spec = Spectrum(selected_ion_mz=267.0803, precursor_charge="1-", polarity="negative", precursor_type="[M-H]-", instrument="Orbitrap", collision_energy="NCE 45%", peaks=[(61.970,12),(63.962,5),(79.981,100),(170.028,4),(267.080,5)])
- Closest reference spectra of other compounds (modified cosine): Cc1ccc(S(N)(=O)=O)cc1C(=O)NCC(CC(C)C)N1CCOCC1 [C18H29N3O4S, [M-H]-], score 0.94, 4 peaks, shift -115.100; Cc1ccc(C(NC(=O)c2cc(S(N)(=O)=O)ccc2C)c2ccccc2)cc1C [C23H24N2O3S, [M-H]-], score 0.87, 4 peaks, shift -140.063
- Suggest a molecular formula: C12H16N2O3S
- Which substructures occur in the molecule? amide; sulfonamide; benzene ring
- Structure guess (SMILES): c1(S(N)(=O)=O)ccc(C)cc1C(=O)NCC1CC1
